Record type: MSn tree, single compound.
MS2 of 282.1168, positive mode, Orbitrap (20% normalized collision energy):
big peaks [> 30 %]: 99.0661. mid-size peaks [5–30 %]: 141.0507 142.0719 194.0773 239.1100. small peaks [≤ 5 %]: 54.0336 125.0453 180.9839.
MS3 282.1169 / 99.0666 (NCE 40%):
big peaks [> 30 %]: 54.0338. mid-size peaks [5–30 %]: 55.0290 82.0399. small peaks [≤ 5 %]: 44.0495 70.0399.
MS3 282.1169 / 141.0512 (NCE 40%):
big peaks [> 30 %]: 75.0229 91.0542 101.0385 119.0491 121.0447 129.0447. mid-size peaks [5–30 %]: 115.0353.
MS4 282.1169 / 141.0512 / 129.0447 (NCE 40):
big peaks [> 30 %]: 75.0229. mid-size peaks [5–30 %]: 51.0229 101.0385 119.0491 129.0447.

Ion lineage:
C12H14F2N5O+, minus C9H7F2NO gives C3H7N4+
C12H14F2N5O+, minus C4H7N5O gives C8H7F2+
Ion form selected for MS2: [M+H]+
Molecular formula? C12H13F2N5O
Compound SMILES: CC(c1ccc(F)c(F)c1)n1cc(CNC(N)=O)nn1
